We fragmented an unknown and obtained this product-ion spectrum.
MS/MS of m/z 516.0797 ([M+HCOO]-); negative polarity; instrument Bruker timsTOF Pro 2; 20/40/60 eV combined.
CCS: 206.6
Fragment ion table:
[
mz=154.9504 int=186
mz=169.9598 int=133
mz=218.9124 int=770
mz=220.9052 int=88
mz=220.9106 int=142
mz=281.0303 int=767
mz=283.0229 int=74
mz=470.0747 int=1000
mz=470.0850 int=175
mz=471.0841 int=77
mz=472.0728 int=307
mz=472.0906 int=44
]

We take [M+HCOO]-, so the intact neutral weighs 516.0797 - 44.9982 = 471.0815 Da.
The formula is C19H26BrN3O4S (-2.6 ppm, RDBE 8).
With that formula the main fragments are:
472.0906 C19H27BrN3O4S-, loss of CO2
471.0841 C19H26BrN3O4S-, loss of CHO2
470.0747 C19H25BrN3O4S-, loss of formic acid from the adduct (CH2O2)
218.9124 C6H4BrO2S-, loss of C14H23N3O4
154.9504 C6H4Br-, loss of C14H23N3O6S
Correct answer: O=C(NCCC(=O)N1CCCC1)C1CCCCN1S(=O)(=O)c1ccc(Br)cc1 with formula C19H26BrN3O4S
